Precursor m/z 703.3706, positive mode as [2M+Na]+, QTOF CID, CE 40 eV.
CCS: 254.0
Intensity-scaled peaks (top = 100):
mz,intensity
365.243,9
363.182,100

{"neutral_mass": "340.1899", "formula": "C19H24N4O2", "rdbe": "10"}
